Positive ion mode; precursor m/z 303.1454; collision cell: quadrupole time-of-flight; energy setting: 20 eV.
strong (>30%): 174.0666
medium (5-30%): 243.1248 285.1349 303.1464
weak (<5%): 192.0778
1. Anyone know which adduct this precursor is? [M+H]+
2. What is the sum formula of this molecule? C15H18N4O3
3. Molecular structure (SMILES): Cn1ncc(C(=O)N2CCCC2CC(=O)O)c1-n1cccc1
4. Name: 2-{1-[1-methyl-5-(1H-pyrrol-1-yl)-1H-pyrazole-4-carbonyl]pyrrolidin-2-yl}acetic acid
